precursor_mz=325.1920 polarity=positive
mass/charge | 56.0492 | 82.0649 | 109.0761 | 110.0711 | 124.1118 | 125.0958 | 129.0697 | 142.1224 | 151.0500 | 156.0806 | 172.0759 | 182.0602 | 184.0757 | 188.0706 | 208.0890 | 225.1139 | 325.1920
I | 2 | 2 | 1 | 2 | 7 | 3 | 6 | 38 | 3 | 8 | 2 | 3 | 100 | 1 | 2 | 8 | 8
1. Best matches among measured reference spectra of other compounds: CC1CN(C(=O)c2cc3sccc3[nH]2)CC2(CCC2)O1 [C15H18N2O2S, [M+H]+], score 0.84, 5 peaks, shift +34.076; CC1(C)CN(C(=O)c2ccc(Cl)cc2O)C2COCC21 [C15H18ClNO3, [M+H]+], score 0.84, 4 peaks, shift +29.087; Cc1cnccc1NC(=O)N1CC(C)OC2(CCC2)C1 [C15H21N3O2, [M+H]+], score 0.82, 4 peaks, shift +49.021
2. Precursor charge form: [M+H]+
3. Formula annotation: C20H24N2O2
4. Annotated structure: n1cc(C(=O)N2CCC(CC)(CO)CC2)cc(-c2ccccc2)c1
5. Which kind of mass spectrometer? Orbitrap ID-X
6. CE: NCE 45%
